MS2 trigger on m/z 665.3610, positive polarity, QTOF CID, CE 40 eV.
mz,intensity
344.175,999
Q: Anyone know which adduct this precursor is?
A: [2M+Na]+
Q: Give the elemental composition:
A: C17H24FN3O2
